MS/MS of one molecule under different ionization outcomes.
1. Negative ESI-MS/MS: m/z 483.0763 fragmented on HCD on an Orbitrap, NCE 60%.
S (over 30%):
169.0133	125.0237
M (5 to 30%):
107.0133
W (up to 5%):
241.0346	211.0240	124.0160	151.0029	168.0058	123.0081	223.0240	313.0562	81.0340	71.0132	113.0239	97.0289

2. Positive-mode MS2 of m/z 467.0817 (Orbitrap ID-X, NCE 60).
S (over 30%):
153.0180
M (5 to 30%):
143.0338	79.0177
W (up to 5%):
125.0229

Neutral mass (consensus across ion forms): 484.0836 from 483.0763 as [M-H]-; 484.0850 from 467.0817 as [M+H-H2O]+
1. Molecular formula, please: C20H20O14
2. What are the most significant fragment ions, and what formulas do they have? from the [M+H-H2O]+ precursor, 153.0180 C7H5O4+, 143.0338 C6H7O4+, 125.0229 C6H5O3+, 79.0177 C5H3O+
3. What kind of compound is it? Benzene and substituted derivatives
4. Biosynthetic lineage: Shikimates and Phenylpropanoids > Phenolic acids (C6-C1)
5. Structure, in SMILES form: O=C(OCC1OC(O)C(O)(COC(=O)c2cc(O)c(O)c(O)c2)C1O)c1cc(O)c(O)c(O)c1
6. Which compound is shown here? Hamamelitannin
7. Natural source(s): Hamamelis virginiana, Castanea crenata
